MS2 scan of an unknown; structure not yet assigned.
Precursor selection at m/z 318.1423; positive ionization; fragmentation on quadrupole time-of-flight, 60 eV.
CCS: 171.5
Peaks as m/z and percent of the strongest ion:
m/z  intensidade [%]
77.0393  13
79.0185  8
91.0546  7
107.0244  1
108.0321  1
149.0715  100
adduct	[M+H]+
diagnostic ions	91.0546 = benzyl/tropylium
formula	C17H17F2N3O
rdbe	10
groups	amide; benzene ring; pyrazole; aryl fluoride
smiles	O=C(c1cc2n(n1)CCCC2)N1CCc2c(F)ccc(F)c2C1
name	5,8-difluoro-2-{4H,5H,6H,7H-pyrazolo[1,5-a]pyridine-2-carbonyl}-1,2,3,4-tetrahydroisoquinoline
